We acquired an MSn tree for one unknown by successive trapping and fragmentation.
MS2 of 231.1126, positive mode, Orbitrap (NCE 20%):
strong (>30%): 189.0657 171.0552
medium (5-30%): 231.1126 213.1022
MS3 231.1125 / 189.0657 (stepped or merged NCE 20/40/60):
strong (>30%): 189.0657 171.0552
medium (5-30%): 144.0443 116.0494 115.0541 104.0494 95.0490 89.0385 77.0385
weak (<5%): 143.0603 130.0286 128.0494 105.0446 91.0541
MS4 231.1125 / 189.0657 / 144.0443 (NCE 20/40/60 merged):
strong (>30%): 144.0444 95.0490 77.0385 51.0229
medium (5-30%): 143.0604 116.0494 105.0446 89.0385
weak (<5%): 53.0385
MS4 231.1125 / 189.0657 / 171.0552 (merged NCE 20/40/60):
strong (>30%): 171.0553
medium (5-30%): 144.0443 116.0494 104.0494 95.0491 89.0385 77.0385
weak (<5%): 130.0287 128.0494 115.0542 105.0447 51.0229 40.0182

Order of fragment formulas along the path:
C13H15N2O2+, minus C3H6 gives C10H9N2O2+, minus CH3NO gives C9H6NO+
C13H15N2O2+, minus C3H6 gives C10H9N2O2+, minus H2O gives C10H7N2O+
ADDUCT: [M+H]+
FORMULA: C13H14N2O2
SMILES: CC(C)n1ncc(C(=O)O)c1-c1ccccc1
